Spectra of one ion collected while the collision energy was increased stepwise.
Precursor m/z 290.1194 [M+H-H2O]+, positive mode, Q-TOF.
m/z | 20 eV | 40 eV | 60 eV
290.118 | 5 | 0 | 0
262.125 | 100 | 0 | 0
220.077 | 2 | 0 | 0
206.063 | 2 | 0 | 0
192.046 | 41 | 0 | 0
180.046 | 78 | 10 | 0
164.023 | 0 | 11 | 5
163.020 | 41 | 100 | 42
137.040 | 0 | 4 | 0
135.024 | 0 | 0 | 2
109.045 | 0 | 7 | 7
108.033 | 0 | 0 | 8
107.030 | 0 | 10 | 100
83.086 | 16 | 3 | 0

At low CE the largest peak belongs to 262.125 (C15H17FNO2+); by high CE, 107.030 (C7H4F+) is largest.
FORMULA	C16H18FNO4
SMILES	CCC(CC)(CNC(=O)c1cc2cccc(F)c2o1)C(=O)O
NAME	2-ethyl-2-{[(7-fluoro-1-benzofuran-2-yl)formamido]methyl}butanoic acid
